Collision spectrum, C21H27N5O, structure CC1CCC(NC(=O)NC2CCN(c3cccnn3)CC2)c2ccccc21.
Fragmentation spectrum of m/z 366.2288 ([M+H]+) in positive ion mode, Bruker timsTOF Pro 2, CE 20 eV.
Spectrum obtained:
+++, > 30 % at m/z 222.135 / 205.109.
++, 5–30 % at m/z 145.101 / 366.229 / 179.129.
+, ≤ 5 % at m/z 162.103.
Ion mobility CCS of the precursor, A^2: 190.4
